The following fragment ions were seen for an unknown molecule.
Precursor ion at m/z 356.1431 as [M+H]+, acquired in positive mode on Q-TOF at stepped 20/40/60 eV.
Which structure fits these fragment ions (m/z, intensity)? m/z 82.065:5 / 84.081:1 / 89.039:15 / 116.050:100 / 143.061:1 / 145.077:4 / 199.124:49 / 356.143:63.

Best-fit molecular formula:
C19H21N3O2S
Groups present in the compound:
tertiary amine; nitrile; sulfonamide; benzene ring; piperidine
Elucidated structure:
N#Cc1cccc(CN2CCC(NS(=O)(=O)c3ccccc3)CC2)c1
